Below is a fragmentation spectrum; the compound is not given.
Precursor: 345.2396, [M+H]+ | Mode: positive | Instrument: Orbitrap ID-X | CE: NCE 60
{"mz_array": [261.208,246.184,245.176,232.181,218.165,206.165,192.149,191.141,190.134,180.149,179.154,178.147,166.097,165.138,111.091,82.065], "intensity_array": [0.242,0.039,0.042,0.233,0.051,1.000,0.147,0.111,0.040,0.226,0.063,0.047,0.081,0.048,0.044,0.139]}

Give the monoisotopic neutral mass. 344.2325
Formula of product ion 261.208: C15H25N4+
Determine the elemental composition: C18H28N6O
What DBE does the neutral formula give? 8
Structural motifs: tertiary amine; aniline nitrogen; piperazine; pyrimidine
Substance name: 2-tert-butyl-4-ethyl-6-{4-[(5-methyl-1,3,4-oxadiazol-2-yl)methyl]piperazin-1-yl}pyrimidine
What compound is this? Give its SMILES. c1(CN2CCN(c3cc(CC)nc(C(C)(C)C)n3)CC2)nnc(C)o1
